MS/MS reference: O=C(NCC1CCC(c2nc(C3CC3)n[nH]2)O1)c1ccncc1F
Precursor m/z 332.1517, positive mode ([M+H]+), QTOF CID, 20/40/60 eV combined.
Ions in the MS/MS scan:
332.1534 999
174.1036 358
124.0202 246
314.1420 175
96.0256 88
148.0878 68
162.1037 46
192.1143 44
92.0506 29
80.0508 21
136.0881 21
150.1033 21
Collision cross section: 176.6
